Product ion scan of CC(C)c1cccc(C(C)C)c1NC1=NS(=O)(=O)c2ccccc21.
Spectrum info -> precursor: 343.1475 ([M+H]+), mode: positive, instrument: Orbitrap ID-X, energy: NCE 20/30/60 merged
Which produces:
92.0492 28
93.0571 19
106.0649 4
195.0915 15
196.0755 19
259.0533 65
301.1004 92
343.1470 100
